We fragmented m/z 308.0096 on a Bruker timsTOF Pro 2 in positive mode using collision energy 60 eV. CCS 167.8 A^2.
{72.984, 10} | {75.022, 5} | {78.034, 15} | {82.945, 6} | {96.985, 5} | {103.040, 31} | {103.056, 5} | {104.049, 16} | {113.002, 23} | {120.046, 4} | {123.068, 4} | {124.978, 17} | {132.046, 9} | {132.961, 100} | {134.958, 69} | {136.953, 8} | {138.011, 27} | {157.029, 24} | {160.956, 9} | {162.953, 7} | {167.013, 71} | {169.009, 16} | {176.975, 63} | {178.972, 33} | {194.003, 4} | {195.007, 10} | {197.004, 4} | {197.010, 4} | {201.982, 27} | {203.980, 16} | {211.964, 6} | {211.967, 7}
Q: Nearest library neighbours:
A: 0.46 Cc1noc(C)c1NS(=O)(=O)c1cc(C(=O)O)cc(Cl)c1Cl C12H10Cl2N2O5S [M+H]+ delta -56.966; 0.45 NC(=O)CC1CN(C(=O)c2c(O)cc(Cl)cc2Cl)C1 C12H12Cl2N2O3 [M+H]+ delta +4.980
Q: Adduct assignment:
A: [M+H]+
Q: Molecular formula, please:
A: C11H11Cl2NO5
Q: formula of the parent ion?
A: C11H12Cl2NO5+
Q: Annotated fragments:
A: 211.967 C9H4Cl2NO+; 194.003 C9H5ClNO2+; 160.956 C6H3Cl2O+; 132.961 C5H3Cl2+; 103.040 C4H7O3+; 96.985 C5H2Cl+
Q: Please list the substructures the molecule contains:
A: carboxylic acid; amide; phenol; methoxy; benzene ring; aryl chloride
Q: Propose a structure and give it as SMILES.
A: CC(OC)(C(=O)O)C(=O)Nc1cc(Cl)c(O)c(Cl)c1
